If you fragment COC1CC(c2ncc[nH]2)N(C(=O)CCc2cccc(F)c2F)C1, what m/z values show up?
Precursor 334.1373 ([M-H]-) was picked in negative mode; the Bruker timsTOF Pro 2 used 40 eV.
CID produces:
TALL (>30%): 107.062 [C6H7N2-], 117.045 [C7H5N2-], 134.072 [C7H8N3-], 164.052 [C9H7FNO-], 166.099 [C8H12N3O-]. MEDIUM (5-30%): 105.046 [C6H5N2-], 113.020 [C6H3F2-], 132.056 [C7H6N3-], 136.055 [C8H7FN-], 142.029 [C9H4NO-], 146.041 [C9H5FN-], 162.036 [C9H5FNO-], 202.068, 234.106. SHORT (<5%): 92.027, 232.085.
CCS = 175.2
